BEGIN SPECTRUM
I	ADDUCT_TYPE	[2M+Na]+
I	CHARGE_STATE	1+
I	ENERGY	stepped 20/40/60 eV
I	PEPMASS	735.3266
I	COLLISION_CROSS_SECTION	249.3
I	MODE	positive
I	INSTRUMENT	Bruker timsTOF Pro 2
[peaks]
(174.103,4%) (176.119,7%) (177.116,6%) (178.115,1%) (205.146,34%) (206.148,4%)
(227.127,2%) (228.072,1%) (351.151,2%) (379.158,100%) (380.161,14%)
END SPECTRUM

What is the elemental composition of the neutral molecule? C14H19F3N8
Moieties: tertiary amine, pyrrolidine, trifluoromethyl
Output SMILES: CN(C)c1ccc(C2CCCN2Cc2nnnn2CC(F)(F)F)nn1
